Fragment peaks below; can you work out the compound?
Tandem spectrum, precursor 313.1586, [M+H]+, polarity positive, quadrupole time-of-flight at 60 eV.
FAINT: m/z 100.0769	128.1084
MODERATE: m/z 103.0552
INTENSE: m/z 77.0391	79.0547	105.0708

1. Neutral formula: C15H24N2O3S
2. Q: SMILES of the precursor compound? Cc1cccc(CS(=O)(=O)NC(C)CN2CCOCC2)c1
